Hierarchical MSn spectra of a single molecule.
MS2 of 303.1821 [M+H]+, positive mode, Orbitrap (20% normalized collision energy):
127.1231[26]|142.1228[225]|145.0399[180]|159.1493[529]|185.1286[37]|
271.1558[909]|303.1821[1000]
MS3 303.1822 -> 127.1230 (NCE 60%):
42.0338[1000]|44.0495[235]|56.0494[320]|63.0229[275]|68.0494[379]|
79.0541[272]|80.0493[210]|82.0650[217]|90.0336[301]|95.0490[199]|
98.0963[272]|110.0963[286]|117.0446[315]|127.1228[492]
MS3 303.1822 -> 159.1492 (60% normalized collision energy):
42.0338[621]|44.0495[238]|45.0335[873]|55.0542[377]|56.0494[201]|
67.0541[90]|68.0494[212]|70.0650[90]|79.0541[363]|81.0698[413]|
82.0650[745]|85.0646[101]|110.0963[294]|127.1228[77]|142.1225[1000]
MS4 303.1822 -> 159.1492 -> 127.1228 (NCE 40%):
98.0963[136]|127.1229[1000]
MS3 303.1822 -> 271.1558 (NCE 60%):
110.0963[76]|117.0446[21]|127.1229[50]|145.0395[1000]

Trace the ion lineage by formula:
C16H23N4O2+ -(C9H8N2O2)-> C7H15N2+
C16H23N4O2+ -(C8H4N2O)-> C8H19N2O+ -(CH4O)-> C7H15N2+
C16H23N4O2+ -(CH4O)-> C15H19N4O+
{"formula": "C16H22N4O2", "smiles": "COCC1(CNC(=O)c2c[nH]c3ncccc23)CCNCC1"}
